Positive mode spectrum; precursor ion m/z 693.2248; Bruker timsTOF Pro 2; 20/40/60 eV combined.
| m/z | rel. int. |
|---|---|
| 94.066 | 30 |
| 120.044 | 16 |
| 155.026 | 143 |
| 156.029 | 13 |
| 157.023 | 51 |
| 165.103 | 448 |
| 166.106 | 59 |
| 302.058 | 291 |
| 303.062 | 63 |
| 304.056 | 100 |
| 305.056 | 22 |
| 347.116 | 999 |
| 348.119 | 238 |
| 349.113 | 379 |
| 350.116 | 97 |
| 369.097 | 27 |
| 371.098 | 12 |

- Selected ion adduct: [2M+H]+
- Monoisotopic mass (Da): 346.1084
- Molecular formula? C18H19ClN2O3
- Write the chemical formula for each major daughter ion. 347.116 C18H20ClN2O3+, 302.058 C16H13ClNO3+, 165.103 C9H13N2O+
- Best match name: 3-[2-(5-chloro-2-methoxyphenyl)acetamido]-N-ethylbenzamide
- SMILES: C(=O)(NCC)c1cccc(NC(=O)Cc2cc(Cl)ccc2OC)c1
